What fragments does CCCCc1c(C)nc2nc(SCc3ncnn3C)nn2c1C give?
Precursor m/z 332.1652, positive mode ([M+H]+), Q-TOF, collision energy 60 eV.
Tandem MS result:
strong (>30%): 84.0569 [C3H6N3+] 96.0565 [C4H6N3+] 128.0286 [C4H6N3S+] 147.0803 162.0905 [C8H10N4+] 190.1344 193.0556 [C8H9N4S+]
medium (5-30%): 94.0661 135.0797 161.0829 [C8H9N4+] 166.0440 205.1452 [C11H17N4+]
CCS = 182.8
